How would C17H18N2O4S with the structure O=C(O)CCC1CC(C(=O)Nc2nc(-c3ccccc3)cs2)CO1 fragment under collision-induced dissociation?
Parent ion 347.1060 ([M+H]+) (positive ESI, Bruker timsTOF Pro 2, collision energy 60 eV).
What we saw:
203.0282:0.235 <C10H7N2OS+>
189.0488:0.723 <C10H9N2S+>
177.0483:0.902 <C9H9N2S+>
162.0374:0.213 <C9H8NS+>
160.0220:0.105 <C9H6NS+>
150.0375:0.198
148.0249:0.066
147.0269:0.094
135.0266:1.000
134.0188:0.126
123.0264:0.075
103.0546:0.115
91.0545:0.849 <C7H7+>
81.0339:0.173 <C5H5O+>
79.0546:0.178 <C6H7+>
77.0387:0.197 <C6H5+>
Collision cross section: 178.3
